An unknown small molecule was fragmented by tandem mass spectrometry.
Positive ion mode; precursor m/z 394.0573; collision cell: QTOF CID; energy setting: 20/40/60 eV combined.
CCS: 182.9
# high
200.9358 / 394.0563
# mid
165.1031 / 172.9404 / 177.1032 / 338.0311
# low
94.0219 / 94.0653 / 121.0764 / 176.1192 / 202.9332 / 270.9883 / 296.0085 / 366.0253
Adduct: [M+H]+
Formula: C17H17BrFN3O2
Smiles: CCc1nnc(C23CCC2CCN3C(=O)c2ccc(Br)cc2F)o1
